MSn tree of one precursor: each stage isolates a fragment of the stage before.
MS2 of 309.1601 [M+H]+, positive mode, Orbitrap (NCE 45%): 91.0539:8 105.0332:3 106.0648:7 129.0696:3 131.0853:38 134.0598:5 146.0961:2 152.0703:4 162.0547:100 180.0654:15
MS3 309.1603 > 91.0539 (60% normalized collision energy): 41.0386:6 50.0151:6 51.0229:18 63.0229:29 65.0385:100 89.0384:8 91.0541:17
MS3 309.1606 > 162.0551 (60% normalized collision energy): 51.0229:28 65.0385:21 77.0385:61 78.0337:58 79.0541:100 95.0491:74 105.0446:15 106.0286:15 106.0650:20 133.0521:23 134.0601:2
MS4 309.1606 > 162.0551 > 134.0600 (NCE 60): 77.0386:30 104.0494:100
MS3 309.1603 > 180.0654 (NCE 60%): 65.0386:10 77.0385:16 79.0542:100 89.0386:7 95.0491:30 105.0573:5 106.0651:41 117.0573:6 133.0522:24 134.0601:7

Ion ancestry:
C19H21N2O2+ -(C12H14N2O2)-> C7H7+
C19H21N2O2+ -(C10H13N)-> C9H8NO2+ -(CO)-> C8H8NO+
Question: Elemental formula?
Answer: C19H20N2O2
Question: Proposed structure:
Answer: O=C(c1cccc2c1OCCN2)N1CCC(c2ccccc2)C1
Question: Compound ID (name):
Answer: 8-(3-phenylpyrrolidine-1-carbonyl)-3,4-dihydro-2H-1,4-benzoxazine
